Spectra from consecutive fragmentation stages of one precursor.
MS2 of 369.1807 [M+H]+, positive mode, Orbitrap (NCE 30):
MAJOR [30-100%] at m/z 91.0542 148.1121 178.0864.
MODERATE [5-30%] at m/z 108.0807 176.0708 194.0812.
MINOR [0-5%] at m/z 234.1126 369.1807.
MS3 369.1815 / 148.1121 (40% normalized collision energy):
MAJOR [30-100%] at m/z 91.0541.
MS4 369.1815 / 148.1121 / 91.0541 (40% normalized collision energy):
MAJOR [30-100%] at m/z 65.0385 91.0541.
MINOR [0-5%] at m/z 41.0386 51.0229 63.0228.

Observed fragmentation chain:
C21H25N2O4+, minus C11H11NO4 gives C10H14N+, minus C3H7N gives C7H7+
Molecular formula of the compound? C21H24N2O4. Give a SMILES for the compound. CC1(C)OC(C(=O)NCc2ccccc2)C(C(=O)NCc2ccccc2)O1.
